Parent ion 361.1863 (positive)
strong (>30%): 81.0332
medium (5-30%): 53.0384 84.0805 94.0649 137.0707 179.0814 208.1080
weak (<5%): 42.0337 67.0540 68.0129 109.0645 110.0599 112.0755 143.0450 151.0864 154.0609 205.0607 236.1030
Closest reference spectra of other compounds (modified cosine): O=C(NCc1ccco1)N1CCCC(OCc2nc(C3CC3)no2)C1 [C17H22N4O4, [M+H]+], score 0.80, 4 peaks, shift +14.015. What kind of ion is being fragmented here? [M+H]+. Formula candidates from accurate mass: C20H31Cl2F (+0.9 ppm), C14H29FO9 (-1.5 ppm), C18H24N4O4 (-2.0 ppm), C15H30F2O5S (+2.3 ppm), C18H27ClF2N2O (+2.8 ppm); 30 CHNOPSFCl formulas within 5 ppm. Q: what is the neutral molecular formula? C18H24N4O4. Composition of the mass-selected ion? C18H25N4O4+. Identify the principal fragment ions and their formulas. 94.0649 C6H8N+, 81.0332 C5H5O+, 53.0384 C4H5+. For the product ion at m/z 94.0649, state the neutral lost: C12H17N3O4. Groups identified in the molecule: amide, piperidine, furan, pyrimidine. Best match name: 1-(3-ETHYL-1-METHYL-2,6-DIOXO-1,2,3,6-TETRAHYDROPYRIMIDIN-4-YL)-N-[(FURAN-2-YL)METHYL]PIPERIDINE-3-CARBOXAMIDE. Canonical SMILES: O=C(NCc1ccco1)C1CCCN(c2cc(=O)n(C)c(=O)n2CC)C1. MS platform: Orbitrap ID-X. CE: NCE 60%.
